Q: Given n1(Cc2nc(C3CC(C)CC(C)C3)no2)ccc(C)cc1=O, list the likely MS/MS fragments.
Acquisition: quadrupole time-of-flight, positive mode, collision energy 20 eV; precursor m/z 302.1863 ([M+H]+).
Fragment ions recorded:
150.0557 100
302.1874 30
122.0609 20
153.1391 19
94.0660 3
Collision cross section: 177.5
